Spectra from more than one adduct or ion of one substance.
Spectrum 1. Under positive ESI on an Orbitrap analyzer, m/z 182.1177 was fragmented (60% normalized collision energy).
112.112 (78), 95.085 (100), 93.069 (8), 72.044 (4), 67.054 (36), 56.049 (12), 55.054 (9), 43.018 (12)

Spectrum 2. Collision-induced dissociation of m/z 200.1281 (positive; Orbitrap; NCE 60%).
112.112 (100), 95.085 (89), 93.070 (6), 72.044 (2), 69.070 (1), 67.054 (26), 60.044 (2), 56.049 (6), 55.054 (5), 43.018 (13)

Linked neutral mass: 199.1210 from 182.1177 as [M+H-H2O]+; 199.1208 from 200.1281 as [M+H]+
- Best-fit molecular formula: C10H17NO3
- Write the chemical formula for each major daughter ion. from the [M+H]+ precursor, 112.112 C7H14N+, 95.085 C7H11+, 67.054 C5H7+, 56.049 C3H6N+, 43.018 C2H3O+
- SMILES: CC(=O)NC1(C(=O)O)CCC(C)CC1
